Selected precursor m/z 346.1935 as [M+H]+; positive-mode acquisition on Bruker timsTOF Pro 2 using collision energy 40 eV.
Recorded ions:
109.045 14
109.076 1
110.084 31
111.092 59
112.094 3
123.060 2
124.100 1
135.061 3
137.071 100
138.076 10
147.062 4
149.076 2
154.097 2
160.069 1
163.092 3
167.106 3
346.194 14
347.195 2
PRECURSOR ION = C19H25FN3O2+
FRAGMENTS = 147.062 C10H8F+, 137.071 C7H9N2O+, 135.061 C9H8F+, 111.092 C6H11N2+, 110.084 C6H10N2+, 109.045 C7H6F+
DIAGNOSTIC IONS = 109.045 = fluorobenzyl
FORMULA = C19H24FN3O2
GROUPS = amide; benzene ring; pyrazole; aryl fluoride
SMILES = Cc1nn(C)c(C)c1C(=O)NCC1(c2ccc(F)cc2)CCOCC1
